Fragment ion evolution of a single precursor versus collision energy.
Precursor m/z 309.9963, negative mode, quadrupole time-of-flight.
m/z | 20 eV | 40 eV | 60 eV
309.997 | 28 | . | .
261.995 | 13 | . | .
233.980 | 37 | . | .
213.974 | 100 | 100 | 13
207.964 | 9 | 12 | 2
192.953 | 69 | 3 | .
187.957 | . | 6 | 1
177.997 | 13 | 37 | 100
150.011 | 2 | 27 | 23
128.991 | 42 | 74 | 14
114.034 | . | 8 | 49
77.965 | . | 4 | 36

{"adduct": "[M-H]-", "fragments": "261.995 C9H9ClNO4S-, 233.980 C8H6ClFNO2S-, 213.974 C8H5ClNO2S-, 207.964 C6H4ClFNO2S-, 192.953 C6H3ClFO2S-, 128.991 C6H3ClF-, 77.965 NO2S-", "formula": "C10H11ClFNO5S", "smiles": "c1ccc(S(=O)(=O)NC(COC)C(=O)O)c(F)c1Cl", "name": "2-(3-chloro-2-fluorobenzenesulfonamido)-3-methoxypropanoic acid"}
